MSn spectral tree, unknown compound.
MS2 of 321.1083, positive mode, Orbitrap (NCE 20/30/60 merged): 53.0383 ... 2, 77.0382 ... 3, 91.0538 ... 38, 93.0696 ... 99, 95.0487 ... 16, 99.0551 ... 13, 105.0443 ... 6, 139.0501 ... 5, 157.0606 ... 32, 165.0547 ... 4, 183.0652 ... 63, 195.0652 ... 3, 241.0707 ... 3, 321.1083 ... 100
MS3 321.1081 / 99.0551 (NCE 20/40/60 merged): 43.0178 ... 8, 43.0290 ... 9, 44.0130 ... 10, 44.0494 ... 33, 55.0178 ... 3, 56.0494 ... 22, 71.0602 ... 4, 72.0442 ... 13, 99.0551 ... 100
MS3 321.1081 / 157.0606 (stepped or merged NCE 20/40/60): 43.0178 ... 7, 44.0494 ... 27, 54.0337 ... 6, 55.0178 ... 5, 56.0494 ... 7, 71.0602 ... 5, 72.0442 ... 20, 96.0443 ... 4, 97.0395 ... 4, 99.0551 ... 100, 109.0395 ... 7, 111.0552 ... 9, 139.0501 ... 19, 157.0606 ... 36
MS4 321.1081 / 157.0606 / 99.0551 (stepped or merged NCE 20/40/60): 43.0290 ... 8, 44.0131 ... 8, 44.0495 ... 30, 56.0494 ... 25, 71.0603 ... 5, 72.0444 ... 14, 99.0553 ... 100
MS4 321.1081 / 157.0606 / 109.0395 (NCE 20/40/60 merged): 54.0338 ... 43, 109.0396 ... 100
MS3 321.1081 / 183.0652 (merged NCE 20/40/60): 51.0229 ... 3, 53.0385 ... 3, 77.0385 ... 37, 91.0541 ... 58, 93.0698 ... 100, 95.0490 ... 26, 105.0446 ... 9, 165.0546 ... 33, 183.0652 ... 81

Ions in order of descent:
C15H17N2O6+, minus C11H10O5 gives C4H7N2O+
C15H17N2O6+, minus C9H8O3 gives C6H9N2O3+, minus C2H2O2 gives C4H7N2O+
C15H17N2O6+, minus C9H8O3 gives C6H9N2O3+, minus CH4O2 gives C5H5N2O+
C15H17N2O6+, minus C6H6N2O2 gives C9H11O4+
Q: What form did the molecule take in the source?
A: [M+H]+
Q: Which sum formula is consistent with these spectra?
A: C15H16N2O6
Q: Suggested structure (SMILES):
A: Cc1cc(NC(=O)COC(=O)C2C3CC4OC(=O)C2C4C3)no1
